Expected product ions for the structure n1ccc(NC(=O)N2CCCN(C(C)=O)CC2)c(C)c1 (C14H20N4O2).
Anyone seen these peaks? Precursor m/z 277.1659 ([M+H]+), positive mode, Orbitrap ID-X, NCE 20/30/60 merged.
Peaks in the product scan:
58.065 / 3 [C3H8N+], 84.081 / 2 [C5H10N+], 100.075 / 6 [C5H10NO+], 101.107 / 3 [C5H13N2+], 127.086 / 4 [C6H11N2O+],
135.055 / 100 [C7H7N2O+], 143.118 / 34 [C7H15N2O+], 277.166 / 25 [C14H21N4O2+]
